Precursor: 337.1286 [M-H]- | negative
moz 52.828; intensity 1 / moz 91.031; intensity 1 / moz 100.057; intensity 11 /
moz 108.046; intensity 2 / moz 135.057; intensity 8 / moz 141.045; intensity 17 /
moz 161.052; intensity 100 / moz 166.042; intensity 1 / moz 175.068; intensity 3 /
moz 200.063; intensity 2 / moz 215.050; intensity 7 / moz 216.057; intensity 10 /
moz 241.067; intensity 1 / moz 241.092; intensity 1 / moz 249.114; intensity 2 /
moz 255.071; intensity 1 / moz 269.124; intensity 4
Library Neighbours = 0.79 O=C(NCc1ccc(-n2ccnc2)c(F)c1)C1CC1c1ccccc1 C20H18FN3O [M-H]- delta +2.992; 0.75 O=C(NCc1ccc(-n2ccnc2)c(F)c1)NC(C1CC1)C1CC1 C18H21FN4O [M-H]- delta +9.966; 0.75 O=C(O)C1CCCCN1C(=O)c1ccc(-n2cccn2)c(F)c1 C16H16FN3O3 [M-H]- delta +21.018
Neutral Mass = 338.1354
Formula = C16H17F3N4O
Smiles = O=C(NCc1ccc(-n2ccnc2)c(F)c1)N1CCCC1C(F)F
Instrument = Bruker timsTOF Pro 2
Collision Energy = 40 eV
Ccs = 191.5
